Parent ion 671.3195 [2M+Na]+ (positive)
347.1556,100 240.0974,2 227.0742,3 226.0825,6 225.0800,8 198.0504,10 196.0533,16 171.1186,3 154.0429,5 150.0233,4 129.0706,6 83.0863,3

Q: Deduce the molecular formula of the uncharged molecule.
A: C17H22F2N2O2
Q: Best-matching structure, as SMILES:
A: CC(C)(C)c1ccc(C(=O)NCC(=O)N2CCC2C(F)F)cc1
Q: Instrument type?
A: Bruker timsTOF Pro 2
Q: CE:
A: 60 eV
Q: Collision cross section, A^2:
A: 264.4
